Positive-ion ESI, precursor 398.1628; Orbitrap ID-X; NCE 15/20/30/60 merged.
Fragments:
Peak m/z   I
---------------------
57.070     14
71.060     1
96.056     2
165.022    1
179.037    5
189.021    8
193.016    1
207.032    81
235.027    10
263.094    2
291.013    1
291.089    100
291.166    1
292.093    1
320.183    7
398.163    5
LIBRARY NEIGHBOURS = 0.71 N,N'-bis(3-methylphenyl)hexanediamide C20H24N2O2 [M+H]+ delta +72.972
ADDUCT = [M+H]+
FORMULA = C22H24ClN3O2
FRAGMENTS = 291.089 C15H16ClN2O2+, 235.027 C11H8ClN2O2+, 207.032 C10H8ClN2O+, 189.021 C10H6ClN2+, 179.037 C9H8ClN2+, 57.070 C4H9+
DIAGNOSTIC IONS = 57.070 = butyl cation
SMILES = Cc1cccc(NC(=O)CCc2nc3cc(Cl)ccc3n(CC(C)C)c2=O)c1
